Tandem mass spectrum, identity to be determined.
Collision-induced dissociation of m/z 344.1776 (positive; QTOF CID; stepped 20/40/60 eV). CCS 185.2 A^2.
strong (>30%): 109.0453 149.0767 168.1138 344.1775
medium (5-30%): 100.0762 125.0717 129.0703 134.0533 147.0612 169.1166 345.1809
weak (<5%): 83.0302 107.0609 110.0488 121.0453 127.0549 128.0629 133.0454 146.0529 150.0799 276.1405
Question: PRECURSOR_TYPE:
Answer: [M+H]+
Question: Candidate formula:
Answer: C19H22FN3O2
Question: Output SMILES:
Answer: O=C(C1CC(c2cccc(F)c2)C1)N1CCOC(Cn2cccn2)C1
